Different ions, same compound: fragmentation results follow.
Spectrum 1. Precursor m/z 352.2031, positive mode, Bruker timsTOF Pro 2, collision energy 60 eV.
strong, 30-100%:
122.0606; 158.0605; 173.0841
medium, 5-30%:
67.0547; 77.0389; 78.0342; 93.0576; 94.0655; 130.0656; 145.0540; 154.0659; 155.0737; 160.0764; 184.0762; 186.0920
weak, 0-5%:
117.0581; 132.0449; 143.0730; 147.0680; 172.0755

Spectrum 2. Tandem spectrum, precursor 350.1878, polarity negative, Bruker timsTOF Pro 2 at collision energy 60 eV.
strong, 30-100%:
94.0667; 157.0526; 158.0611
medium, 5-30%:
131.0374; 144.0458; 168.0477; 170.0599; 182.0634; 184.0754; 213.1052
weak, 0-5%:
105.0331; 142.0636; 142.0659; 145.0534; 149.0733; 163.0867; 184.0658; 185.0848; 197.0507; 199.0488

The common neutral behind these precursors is 351.1958 from 352.2031 as [M+H]+, 351.1951 from 350.1878 as [M-H]-.
Formula	C21H25N3O2
Fragments	from the [M-H]- precursor, 170.0599 C11H8NO-; 158.0611 C10H8NO-; 157.0526 C10H7NO-; 144.0458 C9H6NO-; 94.0667 C6H8N-
Smiles	COc1ccc2[nH]cc(C3CCN(C(=O)c4c(C)ccn4C)CC3)c2c1
Name	3-[1-(1,3-dimethyl-1H-pyrrole-2-carbonyl)piperidin-4-yl]-5-methoxy-1H-indole
